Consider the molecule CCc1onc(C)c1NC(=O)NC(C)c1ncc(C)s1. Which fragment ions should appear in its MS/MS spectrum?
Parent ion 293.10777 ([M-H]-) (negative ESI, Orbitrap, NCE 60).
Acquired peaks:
| # | mass | INTENSITY | annotation |
| ----- | ----- | ----- | ----- |
| 1 | 41.99804 | 1000 | CNO- |
| 2 | 64.01868 | 419 | C4H2N- |
| 3 | 84.04491 | 220 | C4H6NO- |
| 4 | 98.00642 | 471 | C4H4NS- |
| 5 | 111.01956 | 108 |  |
